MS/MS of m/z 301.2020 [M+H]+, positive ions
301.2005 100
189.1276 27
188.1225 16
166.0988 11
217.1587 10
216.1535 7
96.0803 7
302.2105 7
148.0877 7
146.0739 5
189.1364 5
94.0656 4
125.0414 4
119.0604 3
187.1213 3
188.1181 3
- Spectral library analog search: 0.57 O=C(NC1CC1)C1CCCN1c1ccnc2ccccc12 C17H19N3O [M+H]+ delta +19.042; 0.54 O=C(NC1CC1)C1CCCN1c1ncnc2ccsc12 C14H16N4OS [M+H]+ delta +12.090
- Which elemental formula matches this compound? C17H24N4O
- Which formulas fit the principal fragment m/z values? 148.0877 C8H10N3+, 146.0739 C8H8N3+, 119.0604 C7H7N2+, 96.0803 C6H10N+, 94.0656 C6H8N+
- What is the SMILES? N1(c2ccnc(C3CCCC3)n2)CCCC1C(=O)NC1CC1
- Which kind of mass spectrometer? Bruker timsTOF Pro 2
- CE: stepped 20/40/60 eV
- CCS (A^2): 171.6
